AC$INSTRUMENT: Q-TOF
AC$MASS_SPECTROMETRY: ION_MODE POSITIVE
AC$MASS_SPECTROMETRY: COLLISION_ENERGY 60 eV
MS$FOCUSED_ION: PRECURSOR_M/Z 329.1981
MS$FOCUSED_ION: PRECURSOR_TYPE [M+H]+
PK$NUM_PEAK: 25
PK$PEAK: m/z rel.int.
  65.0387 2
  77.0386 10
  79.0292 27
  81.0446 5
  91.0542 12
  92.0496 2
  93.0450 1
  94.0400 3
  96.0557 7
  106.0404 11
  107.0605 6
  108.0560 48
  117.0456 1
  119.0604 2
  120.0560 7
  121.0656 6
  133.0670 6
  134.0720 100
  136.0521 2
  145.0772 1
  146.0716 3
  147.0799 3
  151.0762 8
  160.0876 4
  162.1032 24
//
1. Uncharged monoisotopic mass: 328.1899
2. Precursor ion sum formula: C18H25N4O2+
3. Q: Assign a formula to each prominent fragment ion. 134.0720 C7H8N3+, 108.0560 C5H6N3+, 79.0292 C4H3N2+
4. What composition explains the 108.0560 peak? C5H6N3+
5. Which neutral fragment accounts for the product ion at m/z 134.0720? C11H17NO2
6. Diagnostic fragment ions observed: 91.0542 = benzyl/tropylium, 77.0386 = phenyl
7. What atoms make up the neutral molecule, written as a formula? C18H24N4O2
8. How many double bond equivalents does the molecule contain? 9
9. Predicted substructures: methoxy, secondary amine, aniline nitrogen, benzene ring, piperidine, pyrimidine
10. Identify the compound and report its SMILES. c1c(CNC2CCCN(c3ncccn3)C2)cc(OC)cc1OC
11. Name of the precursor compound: N-[(3,5-dimethoxyphenyl)methyl]-1-(pyrimidin-2-yl)piperidin-3-amine
